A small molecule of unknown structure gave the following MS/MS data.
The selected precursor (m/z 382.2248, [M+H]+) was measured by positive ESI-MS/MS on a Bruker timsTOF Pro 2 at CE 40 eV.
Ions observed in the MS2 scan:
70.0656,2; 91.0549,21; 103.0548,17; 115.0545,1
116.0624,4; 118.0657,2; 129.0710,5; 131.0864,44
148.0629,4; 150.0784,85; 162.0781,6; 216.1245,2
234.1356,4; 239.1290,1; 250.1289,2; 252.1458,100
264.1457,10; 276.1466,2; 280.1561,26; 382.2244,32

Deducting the [M+H]+ adduct from the precursor gives 382.2248 - 1.0073 = 381.2175 Da.
Of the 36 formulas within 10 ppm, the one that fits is C21H27N5O2 (+2.8 ppm, RDBE 11).
Fragment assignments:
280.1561 C16H18N5+, loss of C5H10O2
264.1457 C12H18N5O2+, loss of C9H10
252.1458 C11H18N5O2+, loss of C10H10
150.0784 C6H8N5+, loss of C15H20O2
131.0864 C10H11+, loss of C11H17N5O2
103.0548 C8H7+, loss of C13H21N5O2
91.0549 C7H7+, loss of C14H21N5O2
Cleaved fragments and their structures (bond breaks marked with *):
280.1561 *n1cnc2c(N(C)CC3(c4ccccc4)CC3)ncnc21
264.1457 *CN(C)c1ncnc2c1ncn2CC(C)(CO)CO
252.1458 *N(C)c1ncnc2c1ncn2CC(C)(CO)CO
150.0784 *N(C)c1ncnc2c1ncn2*
All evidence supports C21H27N5O2 with the connectivity CN(CC1(c2ccccc2)CC1)c1ncnc2c1ncn2CC(C)(CO)CO.
